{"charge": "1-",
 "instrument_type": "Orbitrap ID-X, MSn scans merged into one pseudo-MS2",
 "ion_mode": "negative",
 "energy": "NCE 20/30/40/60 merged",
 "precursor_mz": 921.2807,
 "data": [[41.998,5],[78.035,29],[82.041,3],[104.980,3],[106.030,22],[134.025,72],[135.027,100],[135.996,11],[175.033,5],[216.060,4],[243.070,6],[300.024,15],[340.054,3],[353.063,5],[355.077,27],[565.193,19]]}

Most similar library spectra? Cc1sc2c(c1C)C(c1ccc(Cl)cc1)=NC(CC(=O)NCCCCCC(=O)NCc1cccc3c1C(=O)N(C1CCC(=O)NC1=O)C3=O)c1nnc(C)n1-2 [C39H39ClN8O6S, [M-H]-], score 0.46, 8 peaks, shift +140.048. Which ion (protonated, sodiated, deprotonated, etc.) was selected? [M-H]-. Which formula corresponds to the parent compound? C46H47ClN8O9S. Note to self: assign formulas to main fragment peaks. 135.996 C7H3ClN-; 41.998 CNO-. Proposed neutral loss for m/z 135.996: C39H43N7O9S. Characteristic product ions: 41.998 = cyanate. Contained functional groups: amide; imide; aniline nitrogen; benzene ring; thiophene; aryl chloride. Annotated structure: Cc1sc2c(c1C)C(c1ccc(Cl)cc1)=NC(CC(=O)Nc1ccc(OCCOCCOCCOCCNc3cccc4c3C(=O)N(C3CCC(=O)NC3=O)C4=O)cc1)c1nnc(C)n1-2.
